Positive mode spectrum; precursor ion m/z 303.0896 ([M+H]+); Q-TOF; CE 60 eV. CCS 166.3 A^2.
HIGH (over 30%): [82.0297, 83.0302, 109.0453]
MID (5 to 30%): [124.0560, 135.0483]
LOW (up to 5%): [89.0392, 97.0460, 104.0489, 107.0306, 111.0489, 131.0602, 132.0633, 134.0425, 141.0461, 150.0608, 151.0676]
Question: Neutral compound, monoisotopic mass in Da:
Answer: 302.0815
Question: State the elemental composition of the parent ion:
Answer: C14H12FN4O3+
Question: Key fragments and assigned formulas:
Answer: 109.0453 C7H6F+; 97.0460 C6H6F+
Question: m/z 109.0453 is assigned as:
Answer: C7H6F+
Question: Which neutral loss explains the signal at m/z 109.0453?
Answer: C7H6N4O3
Question: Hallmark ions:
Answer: 109.0453 = fluorobenzyl
Question: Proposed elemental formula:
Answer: C14H11FN4O3
Question: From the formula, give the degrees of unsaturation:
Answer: 11
Question: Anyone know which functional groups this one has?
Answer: benzene ring, pyrimidine, aryl fluoride
Question: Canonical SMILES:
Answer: O=c1ccn(Cc2nc(Cc3cccc(F)c3)no2)c(=O)[nH]1
